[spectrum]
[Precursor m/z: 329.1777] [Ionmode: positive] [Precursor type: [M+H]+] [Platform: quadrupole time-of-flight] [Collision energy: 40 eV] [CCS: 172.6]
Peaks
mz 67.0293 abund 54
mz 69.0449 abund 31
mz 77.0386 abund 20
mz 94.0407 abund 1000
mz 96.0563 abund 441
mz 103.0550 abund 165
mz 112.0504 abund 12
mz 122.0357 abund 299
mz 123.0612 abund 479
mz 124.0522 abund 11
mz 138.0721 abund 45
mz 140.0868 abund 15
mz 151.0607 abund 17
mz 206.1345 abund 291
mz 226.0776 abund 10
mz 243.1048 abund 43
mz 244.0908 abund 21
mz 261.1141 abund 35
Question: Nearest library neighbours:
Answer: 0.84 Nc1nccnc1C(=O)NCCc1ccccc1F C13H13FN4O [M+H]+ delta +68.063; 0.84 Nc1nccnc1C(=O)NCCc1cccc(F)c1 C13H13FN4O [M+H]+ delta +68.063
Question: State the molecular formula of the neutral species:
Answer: C18H21FN4O
Question: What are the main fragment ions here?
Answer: 206.1345 C13H17FN+; 123.0612 C8H8F+; 122.0357 C5H4N3O+
Question: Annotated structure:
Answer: Nc1nccnc1C(=O)N(CCc1cccc(F)c1)C1CCCC1
Question: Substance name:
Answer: 3-amino-N-cyclopentyl-N-[2-(3-fluorophenyl)ethyl]pyrazine-2-carboxamide
